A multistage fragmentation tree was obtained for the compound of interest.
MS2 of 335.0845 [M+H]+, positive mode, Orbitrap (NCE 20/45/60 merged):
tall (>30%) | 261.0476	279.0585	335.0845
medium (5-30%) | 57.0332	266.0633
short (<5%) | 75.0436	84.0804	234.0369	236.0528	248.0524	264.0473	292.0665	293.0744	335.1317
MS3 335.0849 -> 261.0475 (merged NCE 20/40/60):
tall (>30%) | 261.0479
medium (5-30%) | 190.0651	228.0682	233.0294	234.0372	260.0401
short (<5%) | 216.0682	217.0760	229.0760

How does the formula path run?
C19H15N2O2S+ -(C3H6O2)-> C16H9N2S+
- Which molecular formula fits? C19H14N2O2S
- Proposed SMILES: CC(=O)COc1nc(-c2ccccc2)cc(-c2cccs2)c1C#N
